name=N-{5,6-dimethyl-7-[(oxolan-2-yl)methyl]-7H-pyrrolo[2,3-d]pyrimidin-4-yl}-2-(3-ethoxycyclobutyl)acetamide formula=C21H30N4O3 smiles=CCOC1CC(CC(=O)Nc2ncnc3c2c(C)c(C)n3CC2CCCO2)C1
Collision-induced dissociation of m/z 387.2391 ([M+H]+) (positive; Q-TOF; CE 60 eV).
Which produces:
163.098|1000
247.156|369
146.072|324
189.078|106
176.106|46
97.065|39
119.061|36
162.091|35
175.098|33
136.087|32
161.083|31
273.135|26
174.103|24
187.100|23
71.050|23
Ion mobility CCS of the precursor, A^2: 200.1
